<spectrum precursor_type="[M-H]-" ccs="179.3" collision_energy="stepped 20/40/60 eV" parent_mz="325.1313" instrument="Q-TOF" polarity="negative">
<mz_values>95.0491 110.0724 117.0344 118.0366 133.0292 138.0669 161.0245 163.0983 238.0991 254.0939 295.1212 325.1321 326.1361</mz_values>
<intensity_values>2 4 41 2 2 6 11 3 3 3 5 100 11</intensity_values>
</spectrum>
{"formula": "C17H18N4O3", "smiles": "CCc1n[nH]c(C2CN(C(=O)c3coc4ccccc34)CCO2)n1"}
